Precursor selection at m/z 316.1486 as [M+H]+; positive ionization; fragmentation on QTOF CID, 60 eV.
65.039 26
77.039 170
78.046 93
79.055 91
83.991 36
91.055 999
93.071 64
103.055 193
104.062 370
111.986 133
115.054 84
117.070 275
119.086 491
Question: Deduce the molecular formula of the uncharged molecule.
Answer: C17H21N3OS
Question: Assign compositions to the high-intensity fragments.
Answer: 119.086 C9H11+, 104.062 C8H8+, 91.055 C7H7+
Question: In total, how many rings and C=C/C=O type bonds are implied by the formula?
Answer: 9
Question: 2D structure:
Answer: NCc1nc(C(=O)N(Cc2ccc(CC)cc2)C2CC2)cs1
